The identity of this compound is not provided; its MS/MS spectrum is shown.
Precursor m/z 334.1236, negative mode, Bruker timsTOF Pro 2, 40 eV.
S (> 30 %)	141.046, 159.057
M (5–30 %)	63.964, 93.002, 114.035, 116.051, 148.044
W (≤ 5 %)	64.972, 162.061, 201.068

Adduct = [M-H]-
Neutral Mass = 335.1304
Precursor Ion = C16H20N3O3S-
Fragments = 159.057 C9H7N2O-; 141.046 C9H5N2-; 93.002 C2H5O2S-
Formula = C16H21N3O3S
Rdbe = 8
Groups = amide; sulfonamide; benzene ring; indole
Smiles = O=C(NCCS(=O)(=O)NCC1CCC1)c1cccc2cc[nH]c12
